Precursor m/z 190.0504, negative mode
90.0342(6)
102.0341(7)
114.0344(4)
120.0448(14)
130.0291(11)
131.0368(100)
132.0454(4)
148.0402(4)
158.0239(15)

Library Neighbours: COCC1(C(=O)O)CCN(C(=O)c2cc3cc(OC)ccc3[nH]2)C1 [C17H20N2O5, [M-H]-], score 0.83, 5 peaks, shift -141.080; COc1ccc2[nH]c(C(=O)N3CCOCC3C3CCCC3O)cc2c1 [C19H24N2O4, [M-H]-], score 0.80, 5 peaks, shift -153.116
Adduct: [M-H]-
Candidate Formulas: C5H10ClN5O (+1.5 ppm), C8H11F2NS (-1.8 ppm), C10H9NO3 (-3.0 ppm), C5H9F4NO2 (+3.8 ppm)
Formula: C10H9NO3
Precursor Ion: C10H8NO3-
Fragments: 158.0239 C9H4NO2-, 148.0402 C8H6NO2-, 132.0454 C8H6NO-, 131.0368 C8H5NO-, 130.0291 C8H4NO-, 114.0344 C8H4N-, 102.0341 C7H4N-
Neutral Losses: CH4O (methanol) to 158.0239
Class: Organoheterocyclic compounds > Indoles and derivatives
Np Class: Alkaloids / Tryptophan alkaloids / Simple indole alkaloids
Groups: ester, phenol, methoxy, benzene ring, indole
Smiles: COC(=O)c1c[nH]c2ccc(O)cc12
Name: Methyl 5-hydroxy-1H-indole-3-carboxylate
Reported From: Hyrtios erectus
Instrument: Orbitrap ID-X
Collision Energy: NCE 60
